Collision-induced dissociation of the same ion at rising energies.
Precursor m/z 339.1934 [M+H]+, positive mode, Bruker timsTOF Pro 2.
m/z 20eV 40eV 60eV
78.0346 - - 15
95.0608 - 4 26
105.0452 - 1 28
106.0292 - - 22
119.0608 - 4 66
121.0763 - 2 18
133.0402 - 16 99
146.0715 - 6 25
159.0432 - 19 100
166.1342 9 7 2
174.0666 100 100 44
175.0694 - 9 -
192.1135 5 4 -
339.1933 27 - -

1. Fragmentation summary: 174.0666 C9H8N3O+; 146.0715 C8H8N3+; 133.0402 C7H5N2O+; 121.0763 C7H9N2+; 119.0608 C7H7N2+; 106.0292 C6H4NO+; 105.0452 C6H5N2+; 95.0608 C5H7N2+
2. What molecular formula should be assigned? C18H22N6O
3. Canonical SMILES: Cn1cc(-c2c[nH]cc2C(=O)N2CCC(c3ccnn3C)CC2)cn1
